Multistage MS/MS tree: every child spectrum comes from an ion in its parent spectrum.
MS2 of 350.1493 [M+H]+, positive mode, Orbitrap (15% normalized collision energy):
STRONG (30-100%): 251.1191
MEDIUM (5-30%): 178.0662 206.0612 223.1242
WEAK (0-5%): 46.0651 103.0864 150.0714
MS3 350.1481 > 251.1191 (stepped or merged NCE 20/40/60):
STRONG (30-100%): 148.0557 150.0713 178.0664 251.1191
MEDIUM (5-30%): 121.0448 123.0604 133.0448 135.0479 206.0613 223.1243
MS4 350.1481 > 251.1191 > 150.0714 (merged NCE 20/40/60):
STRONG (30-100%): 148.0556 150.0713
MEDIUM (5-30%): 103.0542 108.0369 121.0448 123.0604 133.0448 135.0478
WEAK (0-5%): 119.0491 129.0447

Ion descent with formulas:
C15H20F4N3O2+ -(C2H4F3N)-> C13H16FN2O2+ -(C4H7NO2)-> C9H9FN+
FORMULA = C15H19F4N3O2
SMILES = CCNC(=O)CNC(=O)C(NCC(F)(F)F)c1ccc(F)cc1C
